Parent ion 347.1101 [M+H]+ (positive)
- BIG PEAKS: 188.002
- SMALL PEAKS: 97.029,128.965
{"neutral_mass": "346.1021", "formula": "C14H22N2O4S2", "fragments": "188.002 C6H6NO4S+", "smiles": "CCC1(CC)CN(C(=O)c2cc(S(N)(=O)=O)oc2C)CCS1", "instrument": "Bruker timsTOF Pro 2", "collision_energy": "40 eV", "ccs": "181.9"}
